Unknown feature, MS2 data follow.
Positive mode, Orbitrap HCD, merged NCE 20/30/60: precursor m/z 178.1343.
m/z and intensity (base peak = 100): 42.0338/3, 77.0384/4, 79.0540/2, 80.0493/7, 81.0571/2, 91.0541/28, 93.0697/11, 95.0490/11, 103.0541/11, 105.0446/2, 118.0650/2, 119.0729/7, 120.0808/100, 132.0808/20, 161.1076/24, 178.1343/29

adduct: [M+H]+
formula: C10H15N3
smiles: c1ccc(CN)cc1CN=C(C)N
